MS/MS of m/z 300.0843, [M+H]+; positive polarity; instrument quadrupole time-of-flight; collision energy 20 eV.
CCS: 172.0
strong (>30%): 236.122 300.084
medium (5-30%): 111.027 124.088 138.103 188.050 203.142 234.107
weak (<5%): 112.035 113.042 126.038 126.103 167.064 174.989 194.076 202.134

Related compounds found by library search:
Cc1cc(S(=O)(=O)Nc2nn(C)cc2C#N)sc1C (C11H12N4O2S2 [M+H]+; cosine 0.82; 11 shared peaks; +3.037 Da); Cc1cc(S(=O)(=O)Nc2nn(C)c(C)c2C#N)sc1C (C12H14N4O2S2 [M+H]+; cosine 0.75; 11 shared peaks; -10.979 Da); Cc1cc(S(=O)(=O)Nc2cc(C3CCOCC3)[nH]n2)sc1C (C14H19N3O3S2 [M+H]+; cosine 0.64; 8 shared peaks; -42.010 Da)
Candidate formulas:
C9H18FN3O3S2 (-1.1 ppm), C12H17N3O2S2 (+2.7 ppm), C9H13ClF3N5O (+3.2 ppm), C11H13N3O7 (+5.6 ppm); 44 CHNOPSFCl formulas within 10 ppm
Write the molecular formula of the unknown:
C12H17N3O2S2
Q: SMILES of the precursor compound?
c1(NS(=O)(=O)c2cc(C)c(C)s2)cc(C(C)C)n[nH]1
